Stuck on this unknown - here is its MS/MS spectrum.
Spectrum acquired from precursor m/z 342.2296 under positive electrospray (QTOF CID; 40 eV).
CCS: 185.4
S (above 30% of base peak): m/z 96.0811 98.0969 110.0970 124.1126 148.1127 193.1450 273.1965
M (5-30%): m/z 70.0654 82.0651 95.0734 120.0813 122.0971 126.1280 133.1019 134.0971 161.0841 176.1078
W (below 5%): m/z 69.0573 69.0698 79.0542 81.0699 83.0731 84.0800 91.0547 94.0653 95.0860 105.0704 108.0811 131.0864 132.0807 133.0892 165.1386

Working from [M+H]+: M = 342.2296 - 1.0073 = 341.2223 Da.
Even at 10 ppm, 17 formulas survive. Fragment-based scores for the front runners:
C16H28FN5O2 -1.1 ppm, 85%
C19H27N5O +2.2 ppm, 99%
C18H31NO5 +6.2 ppm, 80%
C16H31N5OS -7.6 ppm, 84%
C19H27N5O (+2.2 ppm, RDBE 9) gives the best fit to the product ions.
Proposed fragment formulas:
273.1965 C17H25N2O+, loss of C2H3N3
193.1450 C10H17N4+, loss of C9H11NO
124.1126 C8H14N+, loss of C11H14N4O
98.0969 C6H12N+, loss of C13H16N4O
96.0811 C6H10N+, loss of C13H18N4O
Give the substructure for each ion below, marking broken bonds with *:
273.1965 *CC1CCN(C(C)C(=O)Nc2c(C)cccc2C)CC1
193.1450 *C(C)N1CCC(Cn2ccnn2)CC1
124.1126 *CC1CCN(C(*)C)CC1
98.0969 *CC1CCN(*)CC1
Identity: N-(2,6-dimethylphenyl)-2-{4-[(1H-1,2,3-triazol-1-yl)methyl]piperidin-1-yl}propanamide, C19H27N5O, structure Cc1cccc(C)c1NC(=O)C(C)N1CCC(Cn2ccnn2)CC1.
